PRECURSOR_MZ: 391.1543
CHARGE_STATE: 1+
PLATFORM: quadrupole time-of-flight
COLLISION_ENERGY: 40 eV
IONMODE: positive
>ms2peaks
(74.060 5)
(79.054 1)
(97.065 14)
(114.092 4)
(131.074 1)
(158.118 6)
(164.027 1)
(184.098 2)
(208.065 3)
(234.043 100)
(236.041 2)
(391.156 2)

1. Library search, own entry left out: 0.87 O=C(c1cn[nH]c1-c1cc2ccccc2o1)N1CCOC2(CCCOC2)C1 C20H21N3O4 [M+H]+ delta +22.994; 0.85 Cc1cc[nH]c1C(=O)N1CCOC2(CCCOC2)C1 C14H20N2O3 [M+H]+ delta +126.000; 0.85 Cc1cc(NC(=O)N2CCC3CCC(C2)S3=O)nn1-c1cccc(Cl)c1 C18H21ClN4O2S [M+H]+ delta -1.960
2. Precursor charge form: [M+H]+
3. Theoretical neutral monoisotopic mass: 390.1459
4. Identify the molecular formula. C19H23ClN4O3
5. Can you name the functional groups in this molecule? urea, benzene ring, morpholine, pyrazole, aryl chloride
6. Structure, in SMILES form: Cc1cc(NC(=O)N2CCOC3(CCCOC3)C2)nn1-c1cccc(Cl)c1
